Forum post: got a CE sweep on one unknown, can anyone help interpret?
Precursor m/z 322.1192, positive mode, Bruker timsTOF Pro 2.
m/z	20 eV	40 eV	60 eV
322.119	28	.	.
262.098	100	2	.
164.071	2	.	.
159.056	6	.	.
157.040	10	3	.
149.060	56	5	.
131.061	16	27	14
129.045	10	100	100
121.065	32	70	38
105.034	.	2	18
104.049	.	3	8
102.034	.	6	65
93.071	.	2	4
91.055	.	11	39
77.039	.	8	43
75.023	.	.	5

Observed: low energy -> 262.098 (C16H12N3O+) base peak; high energy -> 129.045 (C8H5N2+) base peak.
Which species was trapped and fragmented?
[M+H]+
Major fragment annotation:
262.098 C16H12N3O+, 157.040 C9H5N2O+, 149.060 C9H9O2+, 131.061 C8H7N2+, 129.045 C8H5N2+, 121.065 C8H9O+, 105.034 C7H5O+, 102.034 C7H4N+
Deduce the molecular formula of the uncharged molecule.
C18H15N3O3
SMILES:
c1cccc(C(NC(=O)c2cnc3ccccc3n2)C(=O)OC)c1
